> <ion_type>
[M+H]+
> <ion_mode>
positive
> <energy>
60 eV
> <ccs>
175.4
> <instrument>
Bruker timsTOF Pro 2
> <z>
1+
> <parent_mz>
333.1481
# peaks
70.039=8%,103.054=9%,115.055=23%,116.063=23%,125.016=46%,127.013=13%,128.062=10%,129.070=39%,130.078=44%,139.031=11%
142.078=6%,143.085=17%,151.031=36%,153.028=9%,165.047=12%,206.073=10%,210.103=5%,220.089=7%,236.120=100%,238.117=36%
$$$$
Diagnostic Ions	125.016 = chlorobenzyl
Formula	C17H21ClN4O
Rdbe	9
Smiles	CC(C(=O)N1CCC(C)(c2cccc(Cl)c2)CC1)n1cncn1
